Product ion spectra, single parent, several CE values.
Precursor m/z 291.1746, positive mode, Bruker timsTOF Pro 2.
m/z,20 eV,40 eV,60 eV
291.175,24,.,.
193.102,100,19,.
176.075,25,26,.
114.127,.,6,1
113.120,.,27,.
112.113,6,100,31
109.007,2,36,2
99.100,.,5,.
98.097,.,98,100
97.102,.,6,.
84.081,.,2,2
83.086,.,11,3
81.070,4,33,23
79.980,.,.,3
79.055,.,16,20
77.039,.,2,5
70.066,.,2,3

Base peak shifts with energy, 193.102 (C7H17N2O2S+) first, then 98.097 (C6H12N+) at the top of the ramp.
Adduct: [M+H]+
Fragments: 193.102 C7H17N2O2S+, 176.075 C7H14NO2S+, 112.113 C7H14N+, 98.097 C6H12N+, 83.086 C6H11+, 81.070 C6H9+, 79.055 C6H7+
Formula: C13H26N2O3S
Smiles: CC1CC(C)CN(S(=O)(=O)NC2CCC(O)CC2)C1
